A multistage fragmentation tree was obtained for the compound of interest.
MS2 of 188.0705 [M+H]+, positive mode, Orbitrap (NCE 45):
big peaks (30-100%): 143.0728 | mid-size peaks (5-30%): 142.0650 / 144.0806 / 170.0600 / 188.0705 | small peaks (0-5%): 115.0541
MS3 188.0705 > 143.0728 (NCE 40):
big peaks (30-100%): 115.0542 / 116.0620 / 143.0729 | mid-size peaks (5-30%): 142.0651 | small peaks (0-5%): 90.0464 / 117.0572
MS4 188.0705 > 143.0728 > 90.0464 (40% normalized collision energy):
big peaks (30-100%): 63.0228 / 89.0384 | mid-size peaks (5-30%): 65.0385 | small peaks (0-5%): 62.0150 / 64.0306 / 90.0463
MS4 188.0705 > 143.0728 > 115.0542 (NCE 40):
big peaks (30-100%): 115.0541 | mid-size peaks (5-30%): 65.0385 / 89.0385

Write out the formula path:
C11H10NO2+ -(CHO2)-> C10H9N+ -(C3H3N)-> C7H6+
C11H10NO2+ -(CHO2)-> C10H9N+ -(CH2N)-> C9H7+
Which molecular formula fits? C11H9NO2. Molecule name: 2-(isoquinolin-4-yl)acetic acid. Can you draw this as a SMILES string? O=C(O)Cc1cncc2ccccc12.
